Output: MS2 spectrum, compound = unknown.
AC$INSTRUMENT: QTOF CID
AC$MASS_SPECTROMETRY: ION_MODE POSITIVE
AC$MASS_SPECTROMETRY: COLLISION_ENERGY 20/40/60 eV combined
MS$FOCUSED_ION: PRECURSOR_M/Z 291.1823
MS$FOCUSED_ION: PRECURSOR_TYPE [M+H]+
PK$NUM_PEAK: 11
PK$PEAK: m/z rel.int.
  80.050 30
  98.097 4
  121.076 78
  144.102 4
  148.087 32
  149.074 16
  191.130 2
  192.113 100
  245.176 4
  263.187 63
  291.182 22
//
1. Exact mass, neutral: 290.1743
2. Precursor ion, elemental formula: C15H23N4O2+
3. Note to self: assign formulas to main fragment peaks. 263.187 C14H23N4O+, 192.113 C10H14N3O+, 148.087 C8H10N3+, 121.076 C7H9N2+, 80.050 C5H6N+
4. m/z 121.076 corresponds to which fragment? C7H9N2+
5. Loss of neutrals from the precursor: CO (carbon monoxide) to 263.187
6. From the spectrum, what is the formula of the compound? C15H22N4O2
7. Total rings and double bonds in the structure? 7
8. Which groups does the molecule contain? amide; lactam; piperazine
9. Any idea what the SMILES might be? Cc1nc(C)c(C(=O)N2CCNC(=O)C2C(C)C)nc1C
